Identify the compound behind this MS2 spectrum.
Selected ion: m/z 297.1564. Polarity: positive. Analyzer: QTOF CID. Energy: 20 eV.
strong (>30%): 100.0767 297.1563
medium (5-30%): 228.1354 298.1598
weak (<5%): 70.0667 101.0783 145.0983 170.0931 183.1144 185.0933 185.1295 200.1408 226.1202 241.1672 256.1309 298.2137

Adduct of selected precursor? [M+H]+. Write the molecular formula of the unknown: C13H20N4O4. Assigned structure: Cc1noc(COC2CN(C(=O)C3CN(C)CCO3)C2)n1.
